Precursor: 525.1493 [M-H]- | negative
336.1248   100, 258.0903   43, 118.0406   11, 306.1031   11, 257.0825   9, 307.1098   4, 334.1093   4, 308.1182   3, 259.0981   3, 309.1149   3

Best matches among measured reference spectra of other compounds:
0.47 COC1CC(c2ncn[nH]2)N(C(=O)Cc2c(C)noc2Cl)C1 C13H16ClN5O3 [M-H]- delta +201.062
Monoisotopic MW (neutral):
526.1576
What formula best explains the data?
C31H22N6OS
Which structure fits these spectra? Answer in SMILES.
Cc1nc2ccc(-c3c(Nc4ccccn4)[nH]c4c(-c5ccccc5)c(-c5ccccc5)nn4c3=O)cc2s1
What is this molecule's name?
MAT2A inhibitor
Instrument:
Orbitrap ID-X
Energy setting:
NCE 60%
